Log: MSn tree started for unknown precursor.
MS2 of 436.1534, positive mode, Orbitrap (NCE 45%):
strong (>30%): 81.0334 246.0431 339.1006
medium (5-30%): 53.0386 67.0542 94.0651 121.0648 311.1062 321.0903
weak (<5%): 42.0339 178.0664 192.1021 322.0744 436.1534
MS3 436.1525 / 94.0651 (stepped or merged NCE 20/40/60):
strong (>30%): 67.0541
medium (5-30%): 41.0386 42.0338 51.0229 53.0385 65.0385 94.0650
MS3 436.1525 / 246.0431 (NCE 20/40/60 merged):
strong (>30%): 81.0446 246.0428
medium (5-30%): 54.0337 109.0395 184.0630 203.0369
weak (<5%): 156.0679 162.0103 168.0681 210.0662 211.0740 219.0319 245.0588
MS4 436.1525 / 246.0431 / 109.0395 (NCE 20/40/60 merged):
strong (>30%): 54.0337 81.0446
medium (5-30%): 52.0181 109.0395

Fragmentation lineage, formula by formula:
C23H23ClN5O2+, minus C17H15ClN4O2 gives C6H8N+
Which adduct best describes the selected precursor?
[M+H]+
What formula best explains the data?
C23H22ClN5O2
Compound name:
1-[2-(2-CHLOROPHENYL)PYRAZOLO[1,5-A]PYRAZIN-4-YL]-N-[(FURAN-2-YL)METHYL]PIPERIDINE-3-CARBOXAMIDE
What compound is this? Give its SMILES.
O=C(NCc1ccco1)C1CCCN(c2nccn3nc(-c4ccccc4Cl)cc23)C1
